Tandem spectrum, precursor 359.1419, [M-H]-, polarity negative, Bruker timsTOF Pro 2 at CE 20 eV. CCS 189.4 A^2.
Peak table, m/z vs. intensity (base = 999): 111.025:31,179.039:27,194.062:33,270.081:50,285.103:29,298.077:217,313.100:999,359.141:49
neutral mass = 360.1485
formula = C19H21FN2O4
smiles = CCOC(=O)Nc1cccc(C(=O)N(C)Cc2ccc(OC)c(F)c2)c1
